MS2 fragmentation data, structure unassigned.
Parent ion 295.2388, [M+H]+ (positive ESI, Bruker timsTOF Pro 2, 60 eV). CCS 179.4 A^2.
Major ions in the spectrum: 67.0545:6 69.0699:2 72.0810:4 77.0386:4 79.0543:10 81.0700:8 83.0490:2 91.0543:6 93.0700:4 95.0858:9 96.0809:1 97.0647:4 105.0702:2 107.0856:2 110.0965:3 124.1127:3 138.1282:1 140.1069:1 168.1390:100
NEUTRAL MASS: 294.2307
FORMULA: C17H30N2O2
GROUPS: amide; tertiary amine; pyrrolidine
SMILES: C1CCCC(NC(=O)C(C)N2CCC3(CCOCC3)C2)C1
